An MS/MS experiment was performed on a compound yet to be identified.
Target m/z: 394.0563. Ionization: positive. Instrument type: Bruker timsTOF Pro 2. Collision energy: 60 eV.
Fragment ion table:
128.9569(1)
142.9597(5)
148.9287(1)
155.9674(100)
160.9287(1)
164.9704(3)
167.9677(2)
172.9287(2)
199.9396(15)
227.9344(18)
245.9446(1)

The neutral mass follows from [M+H]+ as 394.0563 - 1.0073 = 393.0490 Da.
How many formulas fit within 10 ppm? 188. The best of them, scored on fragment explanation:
C14H17Cl2N3O6 -1.1 ppm, 100%
C12H17FN5O3PS2 -1.1 ppm, 100%
C10H15ClF3N5O4S +1.2 ppm, 100%
C16H16ClN5OS2 +1.4 ppm, 100%
C15H16N5O2PS2 +1.8 ppm, 100%
Explained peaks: C16H16ClN5OS2 ties C14H17Cl2N3O6. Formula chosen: C16H16ClN5OS2 (+1.4 ppm, RDBE 11).
Candidate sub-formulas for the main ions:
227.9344 C8H3ClNOS2+, loss of C8H14N4
199.9396 C7H3ClNS2+, loss of C9H14N4O
The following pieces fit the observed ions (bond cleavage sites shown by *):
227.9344 *C(=O)c1csc(-c2ccc(Cl)s2)n1
199.9396 *c1csc(-c2ccc(Cl)s2)n1
In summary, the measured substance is n1(CC2CCCN(C(=O)c3csc(-c4ccc(Cl)s4)n3)C2)ccnn1, of composition C16H16ClN5OS2.
